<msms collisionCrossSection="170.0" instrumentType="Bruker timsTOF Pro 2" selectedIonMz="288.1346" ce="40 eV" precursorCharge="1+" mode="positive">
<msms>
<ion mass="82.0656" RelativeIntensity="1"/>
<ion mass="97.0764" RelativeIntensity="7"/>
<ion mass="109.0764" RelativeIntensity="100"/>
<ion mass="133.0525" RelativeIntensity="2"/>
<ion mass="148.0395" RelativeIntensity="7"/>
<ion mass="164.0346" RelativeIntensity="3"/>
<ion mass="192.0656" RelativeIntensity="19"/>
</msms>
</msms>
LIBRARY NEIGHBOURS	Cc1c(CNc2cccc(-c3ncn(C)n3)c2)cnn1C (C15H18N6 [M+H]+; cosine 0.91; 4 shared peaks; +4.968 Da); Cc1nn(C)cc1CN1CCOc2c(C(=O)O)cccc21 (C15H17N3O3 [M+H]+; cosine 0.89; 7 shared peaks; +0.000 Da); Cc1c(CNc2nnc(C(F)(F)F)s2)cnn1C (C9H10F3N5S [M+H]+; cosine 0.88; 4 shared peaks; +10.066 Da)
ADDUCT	[M+H]+
FORMULA	C15H17N3O3
FRAGMENTS	192.0656 C10H10NO3+; 148.0395 C8H6NO2+; 109.0764 C6H9N2+; 97.0764 C5H9N2+
RDBE	9
GROUPS	carboxylic acid, aniline nitrogen, benzene ring, pyrazole
SMILES	Cc1cc(CN2CCOc3c(C(=O)O)cccc32)n(C)n1
